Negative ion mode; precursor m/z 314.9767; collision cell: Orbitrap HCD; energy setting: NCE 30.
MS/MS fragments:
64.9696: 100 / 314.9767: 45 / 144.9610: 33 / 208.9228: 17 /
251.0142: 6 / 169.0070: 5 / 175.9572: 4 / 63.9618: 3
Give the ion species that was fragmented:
[M-H]-
Best-matching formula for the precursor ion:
C12H9Cl2N2O2S-
Fragment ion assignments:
208.9228 C6H3Cl2O2S-, 169.0070 C6H5N2O2S-, 144.9610 C6H3Cl2-, 64.9696 HO2S-, 63.9618 O2S-
m/z 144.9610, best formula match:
C6H3Cl2-
Proposed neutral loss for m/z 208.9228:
C6H6N2
Molecular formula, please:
C12H10Cl2N2O2S
What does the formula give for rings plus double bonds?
8
Can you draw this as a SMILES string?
O=S(=O)(NCc1ccncc1)c1cc(Cl)ccc1Cl
Q: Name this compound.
2,5-dichloro-N-(pyridin-4-ylmethyl)benzenesulfonamide
